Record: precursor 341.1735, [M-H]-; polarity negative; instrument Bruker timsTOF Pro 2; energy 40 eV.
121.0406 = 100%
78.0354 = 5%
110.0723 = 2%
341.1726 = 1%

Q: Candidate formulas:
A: C15H31ClO6 (-0.4 ppm), C14H31FN2O2S2 (-0.9 ppm), C17H22N6O2 (+1.0 ppm), C15H21F3N6 (+8.2 ppm); 44 CHNOPSFCl formulas within 10 ppm
Q: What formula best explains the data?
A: C17H22N6O2
Q: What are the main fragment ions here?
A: 121.0406 C6H5N2O-, 78.0354 C5H4N-
Q: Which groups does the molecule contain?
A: amide, pyridine, piperidine, pyrazole
Q: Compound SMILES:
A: Cc1cc(N2CCCC(NC(=O)c3ccc(C(N)=O)nc3)C2)n(C)n1
